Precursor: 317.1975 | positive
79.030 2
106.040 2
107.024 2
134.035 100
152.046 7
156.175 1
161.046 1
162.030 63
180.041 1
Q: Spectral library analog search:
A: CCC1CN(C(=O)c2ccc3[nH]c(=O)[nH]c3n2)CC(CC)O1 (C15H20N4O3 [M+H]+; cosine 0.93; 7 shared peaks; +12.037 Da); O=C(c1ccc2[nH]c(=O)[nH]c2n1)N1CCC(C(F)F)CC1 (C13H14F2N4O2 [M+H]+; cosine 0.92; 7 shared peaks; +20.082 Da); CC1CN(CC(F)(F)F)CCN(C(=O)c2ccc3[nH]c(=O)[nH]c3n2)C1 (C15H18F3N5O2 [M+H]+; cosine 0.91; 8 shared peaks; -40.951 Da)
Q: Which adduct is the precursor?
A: [M+H]+
Q: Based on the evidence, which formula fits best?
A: C17H24N4O2
Q: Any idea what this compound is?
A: 5-[2-(2-methylpropyl)azepane-1-carbonyl]-1H,2H,3H-imidazo[4,5-b]pyridin-2-one
Q: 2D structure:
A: CC(C)CC1CCCCCN1C(=O)c1ccc2[nH]c(=O)[nH]c2n1
Q: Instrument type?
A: Bruker timsTOF Pro 2
Q: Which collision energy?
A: 40 eV
Q: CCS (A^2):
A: 180.0
